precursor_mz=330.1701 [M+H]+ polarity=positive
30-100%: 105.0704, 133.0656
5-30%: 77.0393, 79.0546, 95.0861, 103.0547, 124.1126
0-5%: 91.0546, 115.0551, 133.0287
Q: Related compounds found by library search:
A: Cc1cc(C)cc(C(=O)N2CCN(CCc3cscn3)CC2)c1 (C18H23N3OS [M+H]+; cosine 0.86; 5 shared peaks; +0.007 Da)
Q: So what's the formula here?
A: C19H23NO4
Q: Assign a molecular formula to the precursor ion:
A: C19H24NO4+
Q: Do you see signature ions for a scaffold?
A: 91.0546 = benzyl/tropylium; 77.0393 = phenyl
Q: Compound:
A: rac-(3aR,7aR)-2-(3,4-dihydro-2H-1-benzopyran-4-carbonyl)-octahydro-1H-isoindole-3a-carboxylic acid
Q: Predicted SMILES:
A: c1cccc2c1C(C(=O)N1CC3CCCCC3(C(=O)O)C1)CCO2
Q: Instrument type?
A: Bruker timsTOF Pro 2
Q: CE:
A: 60 eV
Q: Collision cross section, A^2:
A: 176.7
